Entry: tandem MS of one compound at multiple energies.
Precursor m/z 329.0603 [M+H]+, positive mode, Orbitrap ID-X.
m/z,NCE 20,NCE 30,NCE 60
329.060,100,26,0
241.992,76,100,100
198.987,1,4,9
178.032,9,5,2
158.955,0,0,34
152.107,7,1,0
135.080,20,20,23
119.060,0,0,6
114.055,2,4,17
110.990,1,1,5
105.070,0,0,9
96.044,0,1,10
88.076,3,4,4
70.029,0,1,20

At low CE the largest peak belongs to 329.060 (C12H18BrN4O2+); by high CE, 241.992 (C8H9BrN3O+) is largest.
fragments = 241.992 C8H9BrN3O+; 158.955 C4H4BrN2+; 114.055 C5H8NO2+; 70.029 C3H4NO+
formula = C12H17BrN4O2
smiles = O=C(N1CCOCC1)N1CC(Cn2cc(Br)cn2)C1
